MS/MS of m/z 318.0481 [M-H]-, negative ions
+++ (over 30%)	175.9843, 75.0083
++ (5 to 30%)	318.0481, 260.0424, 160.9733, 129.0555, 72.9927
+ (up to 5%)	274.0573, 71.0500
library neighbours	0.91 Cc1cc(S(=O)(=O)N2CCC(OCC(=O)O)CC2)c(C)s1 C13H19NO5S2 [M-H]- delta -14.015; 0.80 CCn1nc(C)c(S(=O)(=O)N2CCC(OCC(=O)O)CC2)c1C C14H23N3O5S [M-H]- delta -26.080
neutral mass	319.0548
formula	C12H17NO5S2
groups	carboxylic acid; sulfonamide; piperidine; thiophene
smiles	c1csc(S(=O)(=O)N2CCC(OCC(=O)O)CC2)c1C
instrument	Orbitrap ID-X
collision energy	NCE 30
